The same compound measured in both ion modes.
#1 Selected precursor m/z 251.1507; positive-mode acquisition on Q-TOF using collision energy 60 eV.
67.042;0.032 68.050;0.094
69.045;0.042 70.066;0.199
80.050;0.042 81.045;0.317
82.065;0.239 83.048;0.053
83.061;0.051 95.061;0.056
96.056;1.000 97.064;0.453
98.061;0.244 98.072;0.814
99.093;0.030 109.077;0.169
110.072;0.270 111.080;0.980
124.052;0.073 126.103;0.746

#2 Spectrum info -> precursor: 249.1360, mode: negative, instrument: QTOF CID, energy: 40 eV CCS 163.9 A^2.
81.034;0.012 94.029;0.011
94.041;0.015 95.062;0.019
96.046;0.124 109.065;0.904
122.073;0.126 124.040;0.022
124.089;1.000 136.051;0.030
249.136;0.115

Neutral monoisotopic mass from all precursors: 250.1434 from 251.1507 as [M+H]+; 250.1433 from 249.1360 as [M-H]-.
1. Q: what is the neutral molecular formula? C12H18N4O2
2. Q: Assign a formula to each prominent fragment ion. from the [M-H]- precursor, 124.089 C6H10N3-; 122.073 C6H8N3-; 96.046 C5H6NO-
3. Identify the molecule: (2R)-N-(3-ethyl-1-methyl-1H-pyrazol-5-yl)-6-oxopiperidine-2-carboxamide
4. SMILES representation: CCc1cc(NC(=O)C2CCCC(=O)N2)n(C)n1
